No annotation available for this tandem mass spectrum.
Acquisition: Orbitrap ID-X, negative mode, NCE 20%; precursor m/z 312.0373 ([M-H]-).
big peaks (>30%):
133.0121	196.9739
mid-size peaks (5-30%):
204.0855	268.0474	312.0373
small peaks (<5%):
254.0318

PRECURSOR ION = C13H14NO4S2-
FORMULA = C13H15NO4S2
SMILES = CCCN(CC(=O)O)S(=O)(=O)c1csc2ccccc12
NAME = 2-(N-propyl-1-benzothiophene-3-sulfonamido)acetic acid
